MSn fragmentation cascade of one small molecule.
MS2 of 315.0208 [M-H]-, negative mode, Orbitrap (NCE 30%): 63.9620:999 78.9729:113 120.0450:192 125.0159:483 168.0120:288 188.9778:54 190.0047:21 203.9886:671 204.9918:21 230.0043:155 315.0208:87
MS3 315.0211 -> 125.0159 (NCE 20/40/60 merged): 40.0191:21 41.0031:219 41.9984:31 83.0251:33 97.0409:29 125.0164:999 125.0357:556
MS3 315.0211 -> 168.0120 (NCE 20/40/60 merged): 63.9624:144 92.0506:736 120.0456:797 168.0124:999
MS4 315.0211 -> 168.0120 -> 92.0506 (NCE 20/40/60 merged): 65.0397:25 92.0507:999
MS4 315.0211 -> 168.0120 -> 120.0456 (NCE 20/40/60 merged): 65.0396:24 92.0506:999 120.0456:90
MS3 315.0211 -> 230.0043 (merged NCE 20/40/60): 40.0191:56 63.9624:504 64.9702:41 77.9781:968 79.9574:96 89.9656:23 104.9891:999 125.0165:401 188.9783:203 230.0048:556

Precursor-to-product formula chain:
C12H12ClN2O4S- -(C5H6N2O4S)-> C7H6Cl-
C12H12ClN2O4S- -(C5H6ClNO2)-> C7H6NO2S- -(OS)-> C7H6NO-
C12H12ClN2O4S- -(C3H3NO2)-> C9H9ClNO2S-
formula: C12H13ClN2O4S
smiles: CN1C(=O)CC(NS(=O)(=O)Cc2ccccc2Cl)C1=O
